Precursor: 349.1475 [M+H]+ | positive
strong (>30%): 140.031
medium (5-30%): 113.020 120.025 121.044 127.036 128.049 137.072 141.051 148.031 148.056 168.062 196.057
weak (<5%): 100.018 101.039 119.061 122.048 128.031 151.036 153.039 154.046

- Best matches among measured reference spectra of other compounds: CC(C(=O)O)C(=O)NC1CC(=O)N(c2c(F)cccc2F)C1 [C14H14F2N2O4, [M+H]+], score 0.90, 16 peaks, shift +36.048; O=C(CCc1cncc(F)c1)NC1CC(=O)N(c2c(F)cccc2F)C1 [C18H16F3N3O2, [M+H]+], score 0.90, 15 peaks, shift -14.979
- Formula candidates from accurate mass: C17H18F2N4O2 (+1.3 ppm), C20H17FN4O (+4.6 ppm), C10H23F2N4O5P (+8.1 ppm); 74 CHNOPSFCl formulas within 10 ppm
- What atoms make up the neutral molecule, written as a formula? C17H18F2N4O2
- Proposed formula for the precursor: C17H19F2N4O2+
- What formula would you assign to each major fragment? 196.057 C10H8F2NO+; 168.062 C9H8F2N+; 148.056 C9H7FN+; 140.031 C7H4F2N+; 128.031 C6H4F2N+; 127.036 C7H5F2+; 120.025 C7H3FN+; 113.020 C6H3F2+
- Groups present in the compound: amide; lactam; benzene ring; pyrazole; aryl fluoride
- 2D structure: C1C(=O)N(c2c(F)cccc2F)CC1NC(=O)c1cn[nH]c1C(C)C
- Instrument: Bruker timsTOF Pro 2
- Which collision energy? 60 eV
- Collision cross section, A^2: 182.3
